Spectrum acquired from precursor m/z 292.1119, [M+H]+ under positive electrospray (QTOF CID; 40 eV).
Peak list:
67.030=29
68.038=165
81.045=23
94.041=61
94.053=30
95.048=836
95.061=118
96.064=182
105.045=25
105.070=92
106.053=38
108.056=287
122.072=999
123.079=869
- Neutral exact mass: 291.1041
- What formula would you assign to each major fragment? 122.072 C6H8N3+; 108.056 C5H6N3+; 68.038 C3H4N2+
- Peak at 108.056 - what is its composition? C5H6N3+
- Which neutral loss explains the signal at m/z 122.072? C8H10O2S
- Give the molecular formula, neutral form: C14H17N3O2S
- Equivalents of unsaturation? 8
- Best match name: 4-(2,4-dimethylbenzenesulfonyl)-4H,5H,6H,7H-pyrazolo[1,5-a]pyrimidine
- Output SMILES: c1cc(S(=O)(=O)N2CCCn3nccc32)c(C)cc1C
